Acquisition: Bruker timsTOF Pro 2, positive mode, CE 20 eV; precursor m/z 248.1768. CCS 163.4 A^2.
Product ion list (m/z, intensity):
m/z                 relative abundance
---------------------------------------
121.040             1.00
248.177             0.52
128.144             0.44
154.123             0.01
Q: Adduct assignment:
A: [M+H]+
Q: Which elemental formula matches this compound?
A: C14H21N3O
Q: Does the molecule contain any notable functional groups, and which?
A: urea; pyridine
Q: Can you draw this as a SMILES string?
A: CC1CCCC(C)N(C(=O)Nc2cccnc2)C1
Q: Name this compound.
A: 2,6-dimethyl-N-(pyridin-3-yl)azepane-1-carboxamide
